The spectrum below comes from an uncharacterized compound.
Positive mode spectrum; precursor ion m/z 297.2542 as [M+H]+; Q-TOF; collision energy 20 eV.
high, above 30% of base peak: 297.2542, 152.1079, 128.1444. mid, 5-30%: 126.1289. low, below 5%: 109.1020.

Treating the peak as [M+H]+ leaves a neutral of 297.2542 - 1.0073 = 296.2469 Da.
Got 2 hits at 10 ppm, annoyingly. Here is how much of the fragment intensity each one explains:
C17H32N2O2 +1.8 ppm, 100%
C10H29FN8O +7.0 ppm, 29%
Fragment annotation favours C17H32N2O2, with a +1.8 ppm error and RDBE of 3.
Going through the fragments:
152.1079 C9H14NO+, loss of C8H19NO
128.1444 C8H18N+, loss of C9H15NO2
126.1289 C8H16N+, loss of C9H17NO2
Substructures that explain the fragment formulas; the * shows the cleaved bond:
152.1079 *C(=O)N1CCC2CCCCC21
128.1444 *CCC(CN*)CC(C)C
126.1289 *N1CCC2CCCCC21
The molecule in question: N-[4-hydroxy-2-(2-methylpropyl)butyl]-octahydro-1H-indole-1-carboxamide (C17H32N2O2), SMILES CC(C)CC(CCO)CNC(=O)N1CCC2CCCCC21.
